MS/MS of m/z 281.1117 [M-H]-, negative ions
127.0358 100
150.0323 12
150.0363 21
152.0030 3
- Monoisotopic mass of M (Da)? 282.1180
- Formulas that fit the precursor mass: C16H20ClFO (+1.1 ppm), C12H21F2O3P (-2.3 ppm), C14H16F2N2O2 (+3.5 ppm), C17H15FN2O (+7.6 ppm); 25 CHNOPSFCl formulas within 10 ppm
- What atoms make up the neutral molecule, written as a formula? C14H16F2N2O2
- Peak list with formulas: 150.0363 C8H5FNO-; 127.0358 C7H5F2-
- Proposed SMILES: CN1CCC(NC(=O)Cc2cccc(F)c2F)CC1=O
- Compound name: 2-(2,3-difluorophenyl)-N-(1-methyl-2-oxopiperidin-4-yl)acetamide
- Which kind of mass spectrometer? Bruker timsTOF Pro 2
- Collision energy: 20 eV
- Collision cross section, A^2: 166.3
